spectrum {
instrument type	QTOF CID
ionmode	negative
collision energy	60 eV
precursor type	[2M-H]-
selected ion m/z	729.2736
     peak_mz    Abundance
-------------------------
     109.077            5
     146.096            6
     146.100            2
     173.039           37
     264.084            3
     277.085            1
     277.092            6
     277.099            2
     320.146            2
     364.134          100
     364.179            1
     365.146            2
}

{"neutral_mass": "365.1409", "formula": "C17H23N3O4S", "fragments": "364.134 C17H22N3O4S-; 173.039 C6H9N2O2S-; 146.096 C10H12N-; 109.077 C6H9N2-", "smiles": "CCC(Cc1ccc(NS(=O)(=O)c2c(C)nn(C)c2C)cc1)C(=O)O"}
